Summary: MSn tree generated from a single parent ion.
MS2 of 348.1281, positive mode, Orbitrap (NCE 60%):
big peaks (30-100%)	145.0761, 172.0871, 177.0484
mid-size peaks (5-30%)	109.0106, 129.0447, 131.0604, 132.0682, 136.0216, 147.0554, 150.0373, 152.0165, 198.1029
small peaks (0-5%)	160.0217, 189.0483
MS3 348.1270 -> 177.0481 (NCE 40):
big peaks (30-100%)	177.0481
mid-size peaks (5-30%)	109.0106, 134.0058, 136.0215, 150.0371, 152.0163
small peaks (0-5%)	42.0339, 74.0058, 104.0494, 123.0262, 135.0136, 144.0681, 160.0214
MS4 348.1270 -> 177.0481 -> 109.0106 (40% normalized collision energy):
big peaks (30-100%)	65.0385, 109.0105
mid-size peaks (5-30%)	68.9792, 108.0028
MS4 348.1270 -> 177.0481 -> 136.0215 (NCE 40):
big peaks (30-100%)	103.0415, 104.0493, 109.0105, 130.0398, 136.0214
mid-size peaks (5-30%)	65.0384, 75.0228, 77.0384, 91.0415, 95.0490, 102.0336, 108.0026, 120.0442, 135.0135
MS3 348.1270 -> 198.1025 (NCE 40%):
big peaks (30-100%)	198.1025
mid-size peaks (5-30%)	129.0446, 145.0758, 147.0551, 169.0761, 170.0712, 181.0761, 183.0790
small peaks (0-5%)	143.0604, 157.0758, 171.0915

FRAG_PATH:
C19H18N5S+ -(C10H9N3)-> C9H9N2S+ -(C2H3N)-> C7H6NS+
C19H18N5S+ -(C7H6N2S)-> C12H12N3+
Q: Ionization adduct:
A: [M+H]+
Q: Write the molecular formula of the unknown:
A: C19H17N5S
Q: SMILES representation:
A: N1(c2cnc3ccccc3n2)CCN(c2nsc3ccccc23)CC1
